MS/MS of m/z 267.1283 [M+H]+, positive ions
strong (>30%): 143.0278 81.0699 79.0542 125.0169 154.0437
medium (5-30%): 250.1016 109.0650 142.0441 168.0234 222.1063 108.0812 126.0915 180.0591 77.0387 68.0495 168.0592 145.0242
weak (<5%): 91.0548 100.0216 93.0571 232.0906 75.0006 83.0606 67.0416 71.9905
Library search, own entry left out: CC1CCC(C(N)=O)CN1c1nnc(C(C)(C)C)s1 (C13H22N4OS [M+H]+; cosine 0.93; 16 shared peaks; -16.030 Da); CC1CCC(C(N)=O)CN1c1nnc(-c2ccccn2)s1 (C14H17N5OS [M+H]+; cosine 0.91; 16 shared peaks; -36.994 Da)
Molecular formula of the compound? C12H18N4OS
What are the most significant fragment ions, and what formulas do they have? 250.1016 C12H16N3OS+; 168.0234 C6H6N3OS+; 154.0437 C6H8N3S+; 142.0441 C5H8N3S+; 125.0169 C5H5N2S+; 109.0650 C7H9O+; 81.0699 C6H9+; 79.0542 C6H7+
SMILES: CC1CCC(C(N)=O)CN1c1nnc(C2CC2)s1
Compound: 1-(5-cyclopropyl-1,3,4-thiadiazol-2-yl)-6-methylpiperidine-3-carboxamide
Which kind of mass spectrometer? Bruker timsTOF Pro 2
Which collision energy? 40 eV
CCS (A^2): 157.7
